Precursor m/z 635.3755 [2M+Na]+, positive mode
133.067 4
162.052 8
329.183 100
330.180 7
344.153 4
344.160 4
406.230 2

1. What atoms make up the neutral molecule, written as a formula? C17H26N2O3
2. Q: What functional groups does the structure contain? urea; benzene ring
3. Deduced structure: C(Oc1cc(C)ccc1CNC(=O)N(C)CC)C1CCOC1
4. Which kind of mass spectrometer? Bruker timsTOF Pro 2
5. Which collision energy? stepped 20/40/60 eV
